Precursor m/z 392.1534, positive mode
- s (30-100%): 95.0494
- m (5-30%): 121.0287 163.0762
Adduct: [M+H]+
Neutral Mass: 391.1453
Candidate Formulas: C20H25NO5S (+2.0 ppm), C15H32Cl2NO4P (+3.9 ppm), C10H24ClF2N9OS (-5.1 ppm); 107 CHNOPSFCl formulas within 10 ppm
Formula: C20H25NO5S
Groups: amide; sulfone; benzene ring; furan
Smiles: CCCOc1ccc(C(=O)N(Cc2ccc(C)o2)C2CCS(=O)(=O)C2)cc1
Name: N-(1,1-dioxo-1lambda6-thiolan-3-yl)-N-[(5-methylfuran-2-yl)methyl]-4-propoxybenzamide
Instrument: Bruker timsTOF Pro 2
Collision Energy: 40 eV
Ccs: 197.7
